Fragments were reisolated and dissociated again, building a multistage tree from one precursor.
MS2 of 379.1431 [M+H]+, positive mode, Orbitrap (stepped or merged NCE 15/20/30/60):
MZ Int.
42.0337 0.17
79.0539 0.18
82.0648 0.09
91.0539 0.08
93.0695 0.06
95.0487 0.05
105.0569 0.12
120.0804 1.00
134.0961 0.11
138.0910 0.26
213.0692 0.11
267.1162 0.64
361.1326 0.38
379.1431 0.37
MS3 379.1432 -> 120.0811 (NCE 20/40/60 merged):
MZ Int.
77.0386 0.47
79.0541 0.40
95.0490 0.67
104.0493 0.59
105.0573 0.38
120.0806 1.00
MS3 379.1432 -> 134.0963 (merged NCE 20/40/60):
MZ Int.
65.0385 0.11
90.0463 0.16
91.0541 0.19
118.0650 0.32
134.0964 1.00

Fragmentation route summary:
C17H23N4O4S+ -(C9H13N3O4S)-> C8H10N+
FORMULA: C17H22N4O4S
SMILES: CN(C)c1cccc(S(=O)(=O)N2CCCC(n3cc(C(=O)O)cn3)C2)c1
